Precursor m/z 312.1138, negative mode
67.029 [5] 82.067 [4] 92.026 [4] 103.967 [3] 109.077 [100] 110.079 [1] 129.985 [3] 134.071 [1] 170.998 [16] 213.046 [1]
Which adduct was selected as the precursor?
[M-H]-
Possible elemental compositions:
C12H19N5O3S (+0.7 ppm), C12H19F4N3S (-8.0 ppm), C8H21ClN7O2P (+8.9 ppm); 36 CHNOPSFCl formulas within 10 ppm
Candidate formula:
C12H19N5O3S
Annotate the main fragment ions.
109.077 C6H9N2-; 67.029 C3H3N2-
Structure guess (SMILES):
CC(C)n1cc(S(=O)(=O)Nc2noc(C(C)(C)C)n2)cn1
MS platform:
Bruker timsTOF Pro 2
Energy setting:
60 eV
CCS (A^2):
178.7
